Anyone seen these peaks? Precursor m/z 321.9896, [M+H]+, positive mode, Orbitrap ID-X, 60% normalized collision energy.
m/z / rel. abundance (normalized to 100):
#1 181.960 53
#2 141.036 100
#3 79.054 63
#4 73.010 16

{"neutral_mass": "320.9823", "formula": "C14H12BrNOS", "rdbe": "9", "smiles": "S=c1nc(-c2ccc(Br)cc2)oc2c1CCCC2"}
